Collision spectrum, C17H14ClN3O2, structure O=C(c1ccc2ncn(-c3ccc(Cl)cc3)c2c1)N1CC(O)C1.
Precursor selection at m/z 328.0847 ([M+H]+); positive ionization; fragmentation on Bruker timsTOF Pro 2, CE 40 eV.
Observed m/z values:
30-100%	284.0588 [C15H11ClN3O+], 228.0453
5-30%	328.0857 [C17H15ClN3O2+], 227.0378 [C13H8ClN2+]
0-5%	257.0483 [C14H10ClN2O+], 255.0354, 241.0533
